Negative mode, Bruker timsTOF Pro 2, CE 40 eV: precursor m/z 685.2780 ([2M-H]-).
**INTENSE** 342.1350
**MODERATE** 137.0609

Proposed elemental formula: C19H21NO5. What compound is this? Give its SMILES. CCc1ccc(C2COCCN2C(=O)Cc2cccc(C(=O)O)c2)o1.
